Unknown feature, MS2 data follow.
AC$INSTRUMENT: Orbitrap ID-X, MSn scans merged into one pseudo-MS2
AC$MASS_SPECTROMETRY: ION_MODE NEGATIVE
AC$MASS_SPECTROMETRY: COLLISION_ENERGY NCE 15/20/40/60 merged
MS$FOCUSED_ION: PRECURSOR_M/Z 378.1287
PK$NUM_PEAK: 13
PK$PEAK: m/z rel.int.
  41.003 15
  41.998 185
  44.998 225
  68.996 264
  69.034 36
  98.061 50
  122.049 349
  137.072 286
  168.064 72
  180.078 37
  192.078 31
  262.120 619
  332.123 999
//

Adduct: [M+HCOO]-
Formula: C14H18F3N3O3
Smiles: C(=O)(Nc1cc(C)cnc1OC)N1CCC(O)(C(F)(F)F)CC1
